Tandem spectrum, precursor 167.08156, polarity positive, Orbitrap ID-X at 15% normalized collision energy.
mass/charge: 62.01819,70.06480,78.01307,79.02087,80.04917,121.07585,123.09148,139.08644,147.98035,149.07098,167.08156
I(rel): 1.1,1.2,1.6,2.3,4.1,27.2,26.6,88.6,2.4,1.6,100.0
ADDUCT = [M+H]+
FORMULA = C8H10N2O2
FRAGMENTS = 139.08644 C7H11N2O+, 123.09148 C7H11N2+, 121.07585 C7H9N2+
SMILES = Cc1nc(C)c(C(=O)O)nc1C
